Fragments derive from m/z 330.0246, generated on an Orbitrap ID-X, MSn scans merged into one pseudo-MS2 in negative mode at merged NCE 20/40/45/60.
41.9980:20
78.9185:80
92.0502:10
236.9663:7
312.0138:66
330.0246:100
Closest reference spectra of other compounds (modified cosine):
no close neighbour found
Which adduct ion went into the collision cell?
[M-H]-
What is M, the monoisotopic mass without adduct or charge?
331.0320
Composition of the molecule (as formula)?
C15H14BrN3O
Identify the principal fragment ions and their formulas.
312.0138 C15H11BrN3-, 78.9185 Br-, 41.9980 CNO-
Enter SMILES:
CC(=NNC(=O)c1ccc(C)nc1)c1ccc(Br)cc1
